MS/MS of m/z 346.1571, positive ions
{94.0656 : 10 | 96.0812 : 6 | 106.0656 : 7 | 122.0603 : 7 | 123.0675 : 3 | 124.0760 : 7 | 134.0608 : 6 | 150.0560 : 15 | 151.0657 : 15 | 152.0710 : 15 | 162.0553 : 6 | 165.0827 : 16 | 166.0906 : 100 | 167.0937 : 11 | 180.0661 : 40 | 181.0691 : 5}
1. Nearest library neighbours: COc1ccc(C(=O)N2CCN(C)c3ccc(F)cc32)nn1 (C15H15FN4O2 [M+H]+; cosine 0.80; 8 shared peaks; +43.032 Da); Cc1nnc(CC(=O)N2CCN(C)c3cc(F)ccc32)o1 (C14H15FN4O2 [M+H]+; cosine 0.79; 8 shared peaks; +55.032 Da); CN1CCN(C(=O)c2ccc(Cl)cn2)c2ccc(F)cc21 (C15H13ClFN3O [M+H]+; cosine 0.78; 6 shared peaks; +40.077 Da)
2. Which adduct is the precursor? [M+H]+
3. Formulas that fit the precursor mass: C18H20FN3O3 (+2.8 ppm), C10H19N9O5 (-3.2 ppm), C16H22F3N3S (+3.4 ppm), C14H24F4NO2P (+5.1 ppm), C12H29Cl2N5S (-6.5 ppm); 59 CHNOPSFCl formulas within 10 ppm
4. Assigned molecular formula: C18H20FN3O3
5. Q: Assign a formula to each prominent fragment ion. 180.0661 C9H10NO3+; 166.0906 C9H11FN2+; 165.0827 C9H10FN2+; 152.0710 C8H10NO2+; 151.0657 C8H8FN2+; 124.0760 C7H10NO+; 122.0603 C7H8NO+; 94.0656 C6H8N+
6. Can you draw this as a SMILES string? CN1CCN(C(=O)c2coc(C3CCOCC3)n2)c2cc(F)ccc21
7. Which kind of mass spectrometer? Bruker timsTOF Pro 2
8. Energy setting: 40 eV
9. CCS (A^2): 181.9
